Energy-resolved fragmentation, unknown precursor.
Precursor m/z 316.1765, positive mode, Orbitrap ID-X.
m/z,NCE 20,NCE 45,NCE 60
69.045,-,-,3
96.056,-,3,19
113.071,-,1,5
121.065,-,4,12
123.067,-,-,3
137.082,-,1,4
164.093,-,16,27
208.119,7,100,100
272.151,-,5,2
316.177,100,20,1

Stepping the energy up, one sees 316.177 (C16H22N5O2+) lose its lead to 208.119 (C9H14N5O+).
{"adduct": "[M+H]+", "fragments": "208.119 C9H14N5O+, 164.093 C7H10N5+, 121.065 C8H9O+", "formula": "C16H21N5O2", "smiles": "COc1ccc(Cc2c(N)nc(N3CCOCC3)nc2N)cc1"}
